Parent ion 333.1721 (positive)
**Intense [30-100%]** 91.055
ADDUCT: [M+H]+
CANDIDATE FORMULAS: C13H26F2O7 (+0.5 ppm), C18H25N2O2P (-1.6 ppm), C12H22ClFN8 (+2.5 ppm), C20H20N4O (+3.3 ppm), C20H28S2 (+4.8 ppm); 40 CHNOPSFCl formulas within 10 ppm
FORMULA: C20H20N4O
FRAGMENTS: 91.055 C7H7+
SMILES: CCCCc1nc2c3ccccc3n(Cc3ccccc3)c(=O)n2n1
INSTRUMENT: Bruker timsTOF Pro 2
COLLISION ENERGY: 40 eV
CCS: 184.3
